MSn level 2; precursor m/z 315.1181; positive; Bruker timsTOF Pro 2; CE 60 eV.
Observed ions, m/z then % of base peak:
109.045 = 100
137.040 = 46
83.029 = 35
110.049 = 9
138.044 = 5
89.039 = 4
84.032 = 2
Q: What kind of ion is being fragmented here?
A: [M+H]+
Q: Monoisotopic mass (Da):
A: 314.1100
Q: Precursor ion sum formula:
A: C14H20FN2O3S+
Q: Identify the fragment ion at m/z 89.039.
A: C7H5+
Q: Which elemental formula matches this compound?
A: C14H19FN2O3S
Q: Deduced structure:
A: Cc1ccc(F)c(C(=O)N2CCN(S(C)(=O)=O)C(C)C2)c1
